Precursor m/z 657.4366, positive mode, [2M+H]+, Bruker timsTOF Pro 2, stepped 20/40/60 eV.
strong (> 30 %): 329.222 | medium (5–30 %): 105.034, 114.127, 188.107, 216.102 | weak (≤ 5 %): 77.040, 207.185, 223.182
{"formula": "C20H28N2O2", "smiles": "C1CC(C(=O)N2CC(C)CC2CC)CCN1C(=O)c1ccccc1", "name": "1-benzoyl-4-(2-ethyl-4-methylpyrrolidine-1-carbonyl)piperidine"}
